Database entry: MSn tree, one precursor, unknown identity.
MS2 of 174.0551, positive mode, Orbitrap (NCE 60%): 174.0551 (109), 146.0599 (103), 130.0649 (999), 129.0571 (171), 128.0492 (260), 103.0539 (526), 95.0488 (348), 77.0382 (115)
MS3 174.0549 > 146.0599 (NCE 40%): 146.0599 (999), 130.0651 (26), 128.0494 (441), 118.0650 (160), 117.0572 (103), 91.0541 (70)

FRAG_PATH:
C10H8NO2+ -(CO)-> C9H8NO+
- What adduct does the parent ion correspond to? [M+H]+
- What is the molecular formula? C10H7NO2
- Can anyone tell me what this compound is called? Quinoline-5-carboxylic acid
- Give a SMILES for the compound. O=C(O)c1cccc2ncccc12
